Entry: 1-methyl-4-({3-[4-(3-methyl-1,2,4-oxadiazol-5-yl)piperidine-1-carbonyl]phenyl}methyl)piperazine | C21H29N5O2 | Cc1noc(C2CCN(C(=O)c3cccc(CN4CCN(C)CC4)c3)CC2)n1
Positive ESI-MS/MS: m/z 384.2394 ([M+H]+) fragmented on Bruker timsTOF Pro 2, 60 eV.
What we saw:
**big peaks** 91.0548, 119.0498
**mid-size peaks** 98.0845
**small peaks** 99.0918
CCS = 187.1
